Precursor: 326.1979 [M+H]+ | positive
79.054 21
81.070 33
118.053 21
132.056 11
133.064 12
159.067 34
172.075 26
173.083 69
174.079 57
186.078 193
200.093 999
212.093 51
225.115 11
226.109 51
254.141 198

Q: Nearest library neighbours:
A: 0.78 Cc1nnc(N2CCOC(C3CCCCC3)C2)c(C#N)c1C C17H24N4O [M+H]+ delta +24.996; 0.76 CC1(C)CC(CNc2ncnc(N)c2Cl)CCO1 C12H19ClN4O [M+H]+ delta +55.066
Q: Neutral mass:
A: 325.1903
Q: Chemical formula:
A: C18H23N5O
Q: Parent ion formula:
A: C18H24N5O+
Q: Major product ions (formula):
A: 254.141 C14H16N5+; 212.093 C11H10N5+; 200.093 C10H10N5+; 186.078 C9H8N5+; 174.079 C8H8N5+
Q: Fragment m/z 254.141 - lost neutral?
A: C4H8O
Q: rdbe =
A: 10
Q: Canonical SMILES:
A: c1cnc(-c2ccnc(N3CCCC(OC4CCC4)CC3)n2)cn1
Q: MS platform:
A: Bruker timsTOF Pro 2
Q: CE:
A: 40 eV
Q: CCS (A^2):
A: 174.5
